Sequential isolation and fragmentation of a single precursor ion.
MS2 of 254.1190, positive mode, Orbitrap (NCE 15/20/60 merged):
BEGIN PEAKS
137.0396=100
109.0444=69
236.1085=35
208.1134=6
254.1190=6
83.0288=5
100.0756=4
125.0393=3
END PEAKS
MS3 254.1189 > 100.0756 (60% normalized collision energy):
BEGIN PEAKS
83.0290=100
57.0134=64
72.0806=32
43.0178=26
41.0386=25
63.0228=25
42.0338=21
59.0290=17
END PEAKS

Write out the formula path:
C13H17FNO3+ -(C8H7FO2)-> C5H10NO+
Adduct: [M+H]+
Formula: C13H16FNO3
Smiles: Cc1cc(F)ccc1C(=O)NCC(C)(C)C(=O)O
